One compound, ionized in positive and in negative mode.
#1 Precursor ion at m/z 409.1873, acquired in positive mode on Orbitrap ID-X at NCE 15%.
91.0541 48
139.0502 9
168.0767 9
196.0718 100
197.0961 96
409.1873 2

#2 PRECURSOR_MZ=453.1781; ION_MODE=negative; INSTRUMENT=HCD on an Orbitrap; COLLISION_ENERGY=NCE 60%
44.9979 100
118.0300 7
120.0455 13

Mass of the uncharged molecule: 408.1800 from 409.1873 as [M+H]+, 408.1799 from 453.1781 as [M+HCOO]-.
FORMULA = C22H24N4O4
FRAGMENTS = from the [M+H]+ precursor, 197.0961 C14H13O+; 196.0718 C8H10N3O3+; 168.0767 C7H10N3O2+; 139.0502 C6H7N2O2+; 91.0541 C7H7+
SMILES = c1cccc(COc2ccc(CNC(=O)CNC(=O)c3cn(C)nc3OC)cc2)c1
